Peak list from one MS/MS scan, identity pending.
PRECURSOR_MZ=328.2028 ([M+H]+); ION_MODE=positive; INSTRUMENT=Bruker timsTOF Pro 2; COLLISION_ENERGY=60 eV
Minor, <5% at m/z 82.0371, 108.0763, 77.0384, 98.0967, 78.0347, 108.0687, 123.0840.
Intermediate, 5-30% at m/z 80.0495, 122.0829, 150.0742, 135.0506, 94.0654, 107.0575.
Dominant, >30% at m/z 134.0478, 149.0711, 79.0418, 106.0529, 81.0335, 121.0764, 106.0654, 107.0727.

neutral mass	327.1947
precursor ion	C19H26N3O2+
fragments	149.0711 C8H9N2O+; 134.0478 C7H6N2O+; 121.0764 C7H9N2+; 107.0727 C7H9N+; 106.0654 C7H8N+; 106.0529 C6H6N2+; 81.0335 C5H5O+; 79.0418 C5H5N+
formula	C19H25N3O2
rdbe	9
groups	urea, pyridine, furan
smiles	CC(NC(=O)N(Cc1ccoc1)C1CCCCC1)c1ccncc1
